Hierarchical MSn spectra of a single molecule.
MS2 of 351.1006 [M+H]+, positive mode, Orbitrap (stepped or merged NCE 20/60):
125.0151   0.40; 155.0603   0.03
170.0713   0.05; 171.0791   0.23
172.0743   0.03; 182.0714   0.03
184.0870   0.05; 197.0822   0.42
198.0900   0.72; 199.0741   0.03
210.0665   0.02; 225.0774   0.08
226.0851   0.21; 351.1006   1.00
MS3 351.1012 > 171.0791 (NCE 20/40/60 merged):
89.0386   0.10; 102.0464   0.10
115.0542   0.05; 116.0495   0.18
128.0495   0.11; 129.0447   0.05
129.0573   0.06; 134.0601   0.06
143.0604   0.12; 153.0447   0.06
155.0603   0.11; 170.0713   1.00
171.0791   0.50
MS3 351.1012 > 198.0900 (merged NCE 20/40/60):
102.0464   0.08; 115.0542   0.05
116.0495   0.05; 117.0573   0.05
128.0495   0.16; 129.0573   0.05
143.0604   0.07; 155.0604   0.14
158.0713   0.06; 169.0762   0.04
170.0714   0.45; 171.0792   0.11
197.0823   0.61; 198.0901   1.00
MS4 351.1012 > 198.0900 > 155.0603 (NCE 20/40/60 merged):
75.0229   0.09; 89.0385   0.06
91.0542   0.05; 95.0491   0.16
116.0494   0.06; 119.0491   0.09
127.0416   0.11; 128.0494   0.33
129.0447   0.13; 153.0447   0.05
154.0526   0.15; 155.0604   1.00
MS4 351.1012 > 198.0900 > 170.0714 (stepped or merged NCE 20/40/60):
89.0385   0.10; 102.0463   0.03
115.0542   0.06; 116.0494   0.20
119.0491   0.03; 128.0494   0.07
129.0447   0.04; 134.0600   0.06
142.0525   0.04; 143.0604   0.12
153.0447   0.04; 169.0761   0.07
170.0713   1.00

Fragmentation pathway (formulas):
C19H16ClN4O+ -(C8H6ClO)-> C11H10N4+ -(CH3N2)-> C10H7N2+
C19H16ClN4O+ -(C8H6ClO)-> C11H10N4+ -(CH2N)-> C10H8N3+
Q: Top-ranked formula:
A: C19H15ClN4O
Q: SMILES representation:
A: Nc1n[nH]c2cc(-c3ccc(=O)n(Cc4cccc(Cl)c4)c3)ccc12
